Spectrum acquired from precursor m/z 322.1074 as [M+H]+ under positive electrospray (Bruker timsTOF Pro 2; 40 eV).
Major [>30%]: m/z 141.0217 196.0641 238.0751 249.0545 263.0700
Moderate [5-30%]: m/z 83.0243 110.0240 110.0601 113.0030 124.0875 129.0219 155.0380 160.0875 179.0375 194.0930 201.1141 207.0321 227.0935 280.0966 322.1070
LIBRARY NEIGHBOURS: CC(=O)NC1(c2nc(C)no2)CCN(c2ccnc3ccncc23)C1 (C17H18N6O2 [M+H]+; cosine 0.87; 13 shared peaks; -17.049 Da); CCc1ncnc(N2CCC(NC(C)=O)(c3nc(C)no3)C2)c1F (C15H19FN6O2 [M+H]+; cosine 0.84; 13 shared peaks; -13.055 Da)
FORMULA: C14H16ClN5O2
FRAGMENTS: 263.0700 C12H12ClN4O+; 238.0751 C11H13ClN3O+; 141.0217 C6H6ClN2+
SMILES: CC(=O)NC1(c2nc(C)no2)CCN(c2ccncc2Cl)C1
